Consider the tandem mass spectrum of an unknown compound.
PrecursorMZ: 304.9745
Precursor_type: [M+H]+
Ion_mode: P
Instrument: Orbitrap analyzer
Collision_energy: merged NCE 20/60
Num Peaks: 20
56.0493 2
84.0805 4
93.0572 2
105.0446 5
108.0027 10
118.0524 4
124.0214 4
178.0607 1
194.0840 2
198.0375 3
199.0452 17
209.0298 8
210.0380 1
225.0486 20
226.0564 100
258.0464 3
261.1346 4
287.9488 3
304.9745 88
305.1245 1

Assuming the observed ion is [M+H]+, M is 304.9745 - 1.0073 = 303.9672 Da.
Allowing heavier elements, C13H9BrN2S fits at +0.8 ppm (RDBE 10).
Fragment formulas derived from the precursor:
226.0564 C13H10N2S+, loss of a bromine radical (Br)
225.0486 C13H9N2S+, loss of hydrogen bromide (BrH)
209.0298 C13H7NS+, loss of BrH3N
Cleavage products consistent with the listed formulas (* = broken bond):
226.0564 *c1ccc2nc(-c3ccc(N)cc3)sc2c1
225.0486 *c1ccc2nc(-c3ccc(N)cc3)sc2c1
209.0298 *c1ccc(-c2nc3ccc(*)cc3s2)cc1
Which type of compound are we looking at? Benzothiazoles
Identification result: 4-(6-Bromo-2-benzothiazolyl)benzenamine (C13H9BrN2S) with SMILES Nc1ccc(-c2nc3ccc(Br)cc3s2)cc1.
